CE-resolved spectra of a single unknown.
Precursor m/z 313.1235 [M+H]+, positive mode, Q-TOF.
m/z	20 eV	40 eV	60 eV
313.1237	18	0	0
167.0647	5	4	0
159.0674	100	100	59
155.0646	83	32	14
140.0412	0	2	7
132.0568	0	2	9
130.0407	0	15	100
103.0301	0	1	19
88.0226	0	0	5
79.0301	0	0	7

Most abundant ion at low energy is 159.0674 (C8H7N4+); at high energy it is 130.0407 (C7H4N3+).
Fragments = 159.0674 C8H7N4+, 155.0646 C7H11N2S+, 130.0407 C7H4N3+
Formula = C15H16N6S
Name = N,N-dimethyl-5-{pyrido[2,3-b]pyrazin-6-yl}-4H,5H,6H,7H-[1,3]thiazolo[5,4-c]pyridin-2-amine
Smiles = CN(C)c1nc2c(s1)CN(c1ccc3nccnc3n1)CC2
